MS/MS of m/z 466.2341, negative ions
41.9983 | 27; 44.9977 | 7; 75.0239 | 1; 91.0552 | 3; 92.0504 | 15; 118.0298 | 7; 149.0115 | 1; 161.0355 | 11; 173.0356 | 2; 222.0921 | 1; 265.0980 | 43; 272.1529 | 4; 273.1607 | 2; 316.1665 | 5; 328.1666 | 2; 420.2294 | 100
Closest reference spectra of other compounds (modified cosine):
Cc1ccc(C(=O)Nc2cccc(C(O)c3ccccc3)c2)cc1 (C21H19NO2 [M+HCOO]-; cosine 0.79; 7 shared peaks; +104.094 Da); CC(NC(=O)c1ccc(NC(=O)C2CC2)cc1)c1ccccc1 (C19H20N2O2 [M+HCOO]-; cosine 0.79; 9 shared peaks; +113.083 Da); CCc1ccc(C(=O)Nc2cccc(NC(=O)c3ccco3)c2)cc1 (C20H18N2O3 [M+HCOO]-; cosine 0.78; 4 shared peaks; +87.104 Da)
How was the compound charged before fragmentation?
[M+HCOO]-
Formula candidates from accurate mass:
C25H31N3O3 (-1.5 ppm), C25H34ClF2N (+2.6 ppm), C19H36ClN3O5 (+3.7 ppm), C14H34ClF2N7O3 (-4.9 ppm); 33 CHNOPSFCl formulas within 5 ppm
Elemental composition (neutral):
C25H31N3O3
Fragment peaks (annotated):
420.2294 C25H30N3O3-, 265.0980 C16H13N2O2-, 41.9983 CNO-
Structurally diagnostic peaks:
41.9983 = cyanate
DBE:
12
Top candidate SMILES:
c1cc(C(=O)NCCc2ccccc2)ccc1NC(=O)N1CCC(C2CCOCC2)C1
Which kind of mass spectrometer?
Orbitrap ID-X, MSn scans merged into one pseudo-MS2
Collision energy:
merged NCE 15/20/40/60
